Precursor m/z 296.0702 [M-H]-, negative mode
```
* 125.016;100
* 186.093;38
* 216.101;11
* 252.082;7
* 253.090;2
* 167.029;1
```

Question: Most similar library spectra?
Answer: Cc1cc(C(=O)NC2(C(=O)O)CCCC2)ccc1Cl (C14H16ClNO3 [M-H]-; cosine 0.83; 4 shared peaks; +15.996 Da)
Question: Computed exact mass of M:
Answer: 297.0768
Question: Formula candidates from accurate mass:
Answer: C7H15F4N3O3S (+1.5 ppm), C14H16ClNO4 (+2.3 ppm), C11H13FN5O2P (-5.4 ppm), C9H13F6NO3 (-8.4 ppm); 47 CHNOPSFCl formulas within 10 ppm
Question: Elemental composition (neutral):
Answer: C14H16ClNO4
Question: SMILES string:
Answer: C1CC(NC(=O)c2ccc(Cl)c(C)c2)(C(=O)O)CCO1
Question: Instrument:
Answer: Bruker timsTOF Pro 2
Question: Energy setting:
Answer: 40 eV
Question: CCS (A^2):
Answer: 171.9
